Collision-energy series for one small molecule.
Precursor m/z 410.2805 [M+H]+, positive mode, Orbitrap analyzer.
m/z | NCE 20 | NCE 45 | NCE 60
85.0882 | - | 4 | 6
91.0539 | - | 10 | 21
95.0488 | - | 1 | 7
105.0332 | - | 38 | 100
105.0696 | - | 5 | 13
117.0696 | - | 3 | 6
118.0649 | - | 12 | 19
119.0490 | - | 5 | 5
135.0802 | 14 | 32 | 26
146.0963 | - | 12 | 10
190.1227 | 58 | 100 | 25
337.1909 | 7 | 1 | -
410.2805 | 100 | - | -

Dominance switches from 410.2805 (C25H36N3O2+) to 105.0332 (C7H5O+) across the collision energy range.
- What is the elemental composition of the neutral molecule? C25H35N3O2
- Propose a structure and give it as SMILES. CCN(CC)Cc1ccc(C(=O)N(CCc2ccccc2OC)C2CCNC2)cc1
